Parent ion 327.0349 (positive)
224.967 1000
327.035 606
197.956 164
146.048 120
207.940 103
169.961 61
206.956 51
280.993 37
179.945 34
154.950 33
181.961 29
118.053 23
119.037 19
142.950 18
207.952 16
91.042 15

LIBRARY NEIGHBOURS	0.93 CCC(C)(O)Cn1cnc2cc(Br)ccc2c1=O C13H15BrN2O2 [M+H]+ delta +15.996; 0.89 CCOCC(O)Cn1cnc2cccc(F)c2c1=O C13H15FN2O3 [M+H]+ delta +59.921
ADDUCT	[M+H]+
FORMULA	C13H15BrN2O3
SMILES	CCOCC(O)Cn1cnc2cc(Br)ccc2c1=O
NAME	7-bromo-3-(3-ethoxy-2-hydroxypropyl)-3,4-dihydroquinazolin-4-one
INSTRUMENT	Bruker timsTOF Pro 2
COLLISION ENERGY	20/40/60 eV combined
CCS	164.1
